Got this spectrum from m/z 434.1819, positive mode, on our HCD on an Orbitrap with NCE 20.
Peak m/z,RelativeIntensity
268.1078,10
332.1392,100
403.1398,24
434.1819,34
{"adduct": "[M+H]+", "neutral_mass": "433.1750", "candidate_formulas": "C23H23N5O4 (-0.9 ppm), C14H25FN9O4P (-1.1 ppm), C23H29ClFN3S (-2.0 ppm), C17H34Cl2FN3O2S (+3.1 ppm); 73 CHNOPSFCl formulas within 5 ppm", "formula": "C23H23N5O4", "precursor_ion": "C23H24N5O4+", "fragments": "403.1398 C22H19N4O4+; 332.1392 C20H18N3O2+; 268.1078 C15H14N3O2+", "smiles": "Cc1ccc(-c2cc(C(=O)NCC3CCCC34NC(=O)NC4=O)c3c(C)noc3n2)cc1"}
